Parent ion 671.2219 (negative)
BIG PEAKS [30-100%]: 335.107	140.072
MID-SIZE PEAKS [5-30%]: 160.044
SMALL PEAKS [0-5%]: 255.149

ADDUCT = [2M-H]-
NEUTRAL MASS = 336.1144
FORMULA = C16H20N2O4S
PRECURSOR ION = C32H39N4O8S2-
FRAGMENTS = 335.107 C16H19N2O4S-, 160.044 C6H10NO2S-, 140.072 C7H10NO2-
SMILES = O=C(O)C1CC2CCC1N2S(=O)(=O)N1CCc2ccccc2C1
INSTRUMENT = Bruker timsTOF Pro 2
COLLISION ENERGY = 60 eV
CCS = 240.1
